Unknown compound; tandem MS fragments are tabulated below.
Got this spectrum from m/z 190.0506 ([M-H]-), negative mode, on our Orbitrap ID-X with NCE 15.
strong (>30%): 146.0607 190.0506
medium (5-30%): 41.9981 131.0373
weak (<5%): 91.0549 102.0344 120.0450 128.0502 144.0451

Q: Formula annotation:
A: C10H9NO3
Q: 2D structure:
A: O=C(O)CN1Cc2ccccc2C1=O
